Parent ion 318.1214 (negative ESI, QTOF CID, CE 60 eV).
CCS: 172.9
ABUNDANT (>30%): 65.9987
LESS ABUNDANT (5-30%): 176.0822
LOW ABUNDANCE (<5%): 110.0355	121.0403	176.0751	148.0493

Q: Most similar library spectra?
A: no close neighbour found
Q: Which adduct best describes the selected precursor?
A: [M-H]-
Q: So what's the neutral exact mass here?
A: 319.1281
Q: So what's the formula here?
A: C14H17N5O4
Q: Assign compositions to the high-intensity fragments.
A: 176.0822 C9H10N3O-; 110.0355 C4H4N3O-; 65.9987 C3NO-
Q: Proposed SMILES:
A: o1nc(OC)cc1C(=O)NC1CCCN(c2ncc[nH]c2=O)C1
